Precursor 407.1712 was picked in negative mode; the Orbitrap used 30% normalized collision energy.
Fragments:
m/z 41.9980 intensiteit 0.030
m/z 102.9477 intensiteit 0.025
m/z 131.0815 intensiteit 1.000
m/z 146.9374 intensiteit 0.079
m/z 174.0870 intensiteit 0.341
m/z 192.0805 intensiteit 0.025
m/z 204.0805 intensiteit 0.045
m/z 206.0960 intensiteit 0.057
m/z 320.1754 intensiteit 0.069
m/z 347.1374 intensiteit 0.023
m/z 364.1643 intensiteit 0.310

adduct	[M-H]-
formula	C22H24N4O4
name	EiM08-07336
smiles	NC(=O)NCCCC(NC(=O)Cn1c(-c2ccccc2)cc2ccccc21)C(=O)O
